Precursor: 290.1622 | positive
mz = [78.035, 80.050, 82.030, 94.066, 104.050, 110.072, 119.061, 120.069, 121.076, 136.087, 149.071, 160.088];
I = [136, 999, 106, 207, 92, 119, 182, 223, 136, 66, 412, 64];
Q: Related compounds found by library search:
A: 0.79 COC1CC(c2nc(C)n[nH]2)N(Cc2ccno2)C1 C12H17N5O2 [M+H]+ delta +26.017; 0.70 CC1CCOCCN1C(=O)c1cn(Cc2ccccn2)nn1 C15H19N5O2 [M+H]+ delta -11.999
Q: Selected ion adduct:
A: [M+H]+
Q: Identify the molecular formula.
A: C14H19N5O2
Q: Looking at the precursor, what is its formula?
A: C14H20N5O2+
Q: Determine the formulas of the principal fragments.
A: 149.071 C8H9N2O+, 120.069 C7H8N2+, 80.050 C5H6N+
Q: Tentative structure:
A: COC1CC(c2nc(C3CC3)n[nH]2)N(Cc2ccon2)C1
Q: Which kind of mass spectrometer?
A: Bruker timsTOF Pro 2
Q: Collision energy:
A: 60 eV
Q: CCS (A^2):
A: 166.4
